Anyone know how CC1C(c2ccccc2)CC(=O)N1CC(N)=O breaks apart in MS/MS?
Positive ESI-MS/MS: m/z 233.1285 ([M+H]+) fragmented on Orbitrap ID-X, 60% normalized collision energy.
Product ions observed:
56.0493:62[C3H6N+] 91.0540:41[C7H7+] 105.0697:14[C8H9+] 117.0697:37[C9H9+] 128.0620:14[C10H8+] 129.0698:16[C10H9+] 131.0855:100[C10H11+] 141.0699:21[C11H9+] 143.0855:17[C11H11+] 144.0570:15[C10H8O+] 145.0648:10[C10H9O+] 159.0806:39[C11H11O+]
